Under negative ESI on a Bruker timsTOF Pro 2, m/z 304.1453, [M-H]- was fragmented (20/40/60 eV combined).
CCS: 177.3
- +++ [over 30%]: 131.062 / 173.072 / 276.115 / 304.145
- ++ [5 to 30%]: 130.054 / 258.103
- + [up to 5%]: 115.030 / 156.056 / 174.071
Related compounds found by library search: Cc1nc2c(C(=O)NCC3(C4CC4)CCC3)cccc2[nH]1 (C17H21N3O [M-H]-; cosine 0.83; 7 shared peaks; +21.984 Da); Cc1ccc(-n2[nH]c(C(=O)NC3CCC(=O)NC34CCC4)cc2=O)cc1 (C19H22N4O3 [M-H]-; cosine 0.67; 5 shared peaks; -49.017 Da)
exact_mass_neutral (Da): 305.1528
Proposed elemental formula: C19H19N3O
Anyone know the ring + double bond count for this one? 12
Output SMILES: Cc1nc2c(C(=O)NC3(c4ccccc4)CCC3)cccc2[nH]1
